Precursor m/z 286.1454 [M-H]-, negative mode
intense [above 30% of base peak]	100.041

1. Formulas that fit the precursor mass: C10H21N7OS (-0.5 ppm), C12H24F3NOS (-1.4 ppm), C17H21NO3 (+1.9 ppm), C12H21F4NO2 (+6.4 ppm), C14H25NO3S (-9.9 ppm); 16 CHNOPSFCl formulas within 10 ppm
2. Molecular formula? C17H21NO3
3. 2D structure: CC1(C)CCC(C(=O)NC2(C(=O)O)CC2)c2ccccc21
4. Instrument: Bruker timsTOF Pro 2
5. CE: 40 eV
6. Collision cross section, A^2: 176.2
